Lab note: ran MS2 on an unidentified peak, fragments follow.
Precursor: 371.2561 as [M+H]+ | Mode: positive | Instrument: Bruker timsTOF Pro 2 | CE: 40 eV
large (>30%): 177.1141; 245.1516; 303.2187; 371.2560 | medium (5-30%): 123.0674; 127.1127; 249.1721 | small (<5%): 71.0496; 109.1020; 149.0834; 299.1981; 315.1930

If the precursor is [M+H]+, then M = 371.2561 - 1.0073 = 370.2488 Da.
Formula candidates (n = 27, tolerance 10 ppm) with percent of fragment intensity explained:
C20H30N6O +1.9 ppm, 100%
C18H35N4O2P -2.5 ppm, 76%
C19H34N2O5 +5.5 ppm, 100%
Spectrum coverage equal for C20H30N6O and C19H34N2O5. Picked C20H30N6O, +1.9 ppm, RDBE 9.
Formulas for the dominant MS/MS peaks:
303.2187 C17H27N4O+, loss of C3H4N2
249.1721 C13H21N4O+, loss of C7H10N2
245.1516 C12H17N6+, loss of C8H14O
177.1141 C9H13N4+, loss of C11H18N2O
123.0674 C5H7N4+, loss of C15H24N2O
Here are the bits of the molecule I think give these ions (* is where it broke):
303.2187 *C1CCN(c2cc(NC3CCCOC3C(C)C)ncn2)CC1
245.1516 *Nc1cc(N2CCC(n3cccn3)CC2)ncn1
177.1141 *Nc1cc(N2CCC(*)CC2)ncn1
Candidate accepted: CC(C)C1OCCCC1Nc1cc(N2CCC(n3cccn3)CC2)ncn1, C20H30N6O.
